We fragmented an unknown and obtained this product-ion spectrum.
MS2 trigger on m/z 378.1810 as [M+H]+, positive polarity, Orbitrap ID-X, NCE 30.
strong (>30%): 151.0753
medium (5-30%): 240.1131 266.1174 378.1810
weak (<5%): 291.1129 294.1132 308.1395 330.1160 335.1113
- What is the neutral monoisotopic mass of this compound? 377.1739
- Calculated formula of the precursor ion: C22H24N3O3+
- The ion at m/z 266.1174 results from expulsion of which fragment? C5H8N2O
- Assigned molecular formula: C22H23N3O3
- Calculate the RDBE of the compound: 13
- What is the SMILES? CCCc1nnc(-c2cc3ccccc3n2Cc2cc(OC)cc(OC)c2)o1
